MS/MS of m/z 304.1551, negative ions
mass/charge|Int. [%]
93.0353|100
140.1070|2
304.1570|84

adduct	[M-H]-
candidate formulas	C17H23NO4 (-1.1 ppm), C8H22F3N7S (+4.7 ppm), C18H19N5 (-5.5 ppm); 18 CHNOPSFCl formulas within 10 ppm
formula	C17H23NO4
fragments	93.0353 C6H5O-
rdbe	7
groups	carboxylic acid; alcohol; tertiary amine; benzene ring; pyrrolidine
smiles	O=C(O)c1ccccc1OCCN1CC2CCC(O)CC2C1
instrument	Bruker timsTOF Pro 2
collision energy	20 eV
ccs	170.2
